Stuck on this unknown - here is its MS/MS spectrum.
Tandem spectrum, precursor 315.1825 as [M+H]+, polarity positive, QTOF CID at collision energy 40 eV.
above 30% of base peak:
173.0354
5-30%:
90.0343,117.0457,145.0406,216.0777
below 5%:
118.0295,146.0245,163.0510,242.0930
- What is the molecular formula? C17H22N4O2
- Inferred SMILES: CC(C)CN1CCN(C(=O)c2ccc(-c3ncon3)cc2)CC1
